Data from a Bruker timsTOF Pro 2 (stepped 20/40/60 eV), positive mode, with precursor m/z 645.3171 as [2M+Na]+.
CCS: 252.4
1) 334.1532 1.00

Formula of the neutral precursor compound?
C18H21N3O2
Assigned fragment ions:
334.1532 C18H21N3NaO2+
